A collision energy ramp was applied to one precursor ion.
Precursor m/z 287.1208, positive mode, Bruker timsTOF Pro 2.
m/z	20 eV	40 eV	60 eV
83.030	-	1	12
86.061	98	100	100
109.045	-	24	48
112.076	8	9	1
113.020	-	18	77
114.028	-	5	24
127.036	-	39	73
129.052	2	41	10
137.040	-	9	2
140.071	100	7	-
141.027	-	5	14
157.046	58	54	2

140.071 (C7H10NO2+) dominates at low energy and 86.061 (C4H8NO+) at high energy.
What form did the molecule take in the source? [M+H]+. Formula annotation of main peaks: 157.046 C8H7F2O+; 140.071 C7H10NO2+; 129.052 C7H7F2+; 127.036 C7H5F2+; 114.028 C6H4F2+; 113.020 C6H3F2+; 109.045 C7H6F+; 86.061 C4H8NO+. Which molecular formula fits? C13H16F2N2O3. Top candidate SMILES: CC(Oc1ccc(F)c(F)c1)C(=O)NCCCC(N)=O.
